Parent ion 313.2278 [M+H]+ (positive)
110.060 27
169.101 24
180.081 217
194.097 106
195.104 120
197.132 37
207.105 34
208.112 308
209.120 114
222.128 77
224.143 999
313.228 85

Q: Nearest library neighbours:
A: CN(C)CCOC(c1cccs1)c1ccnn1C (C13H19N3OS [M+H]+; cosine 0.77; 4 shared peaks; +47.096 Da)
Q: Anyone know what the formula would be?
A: C20H28N2O
Q: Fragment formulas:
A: 224.143 C16H18N+; 222.128 C16H16N+; 209.120 C15H15N+; 208.112 C15H14N+; 207.105 C15H13N+; 195.104 C14H13N+; 194.097 C14H12N+; 180.081 C13H10N+
Q: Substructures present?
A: tertiary amine, benzene ring, pyridine
Q: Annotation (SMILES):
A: CCc1cccc(CC)c1C(OCCN(C)C)c1ccncc1
Q: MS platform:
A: Orbitrap ID-X
Q: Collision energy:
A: merged NCE 15/20/60
